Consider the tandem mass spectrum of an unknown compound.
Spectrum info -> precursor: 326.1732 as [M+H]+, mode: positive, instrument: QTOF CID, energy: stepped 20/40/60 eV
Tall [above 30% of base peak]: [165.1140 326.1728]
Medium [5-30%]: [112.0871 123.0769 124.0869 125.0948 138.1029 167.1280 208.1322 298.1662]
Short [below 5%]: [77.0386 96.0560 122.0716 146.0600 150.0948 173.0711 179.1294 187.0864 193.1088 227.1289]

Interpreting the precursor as [M+H]+ gives M = 326.1732 - 1.0073, i.e. 325.1659 Da.
Of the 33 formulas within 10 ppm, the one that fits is C16H19N7O (+2.5 ppm, RDBE 11).
Formulas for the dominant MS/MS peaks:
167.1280 C8H15N4+, loss of C8H5N3O
165.1140 C8H13N4+, loss of C8H7N3O
138.1029 C7H12N3+, loss of C9H8N4O
124.0869 C6H10N3+, loss of C10H10N4O
112.0871 C5H10N3+, loss of C11H10N4O
Match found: C16H19N7O / CC(C)c1nnc2n1CCN(C(=O)Cn1nnc3ccccc31)C2
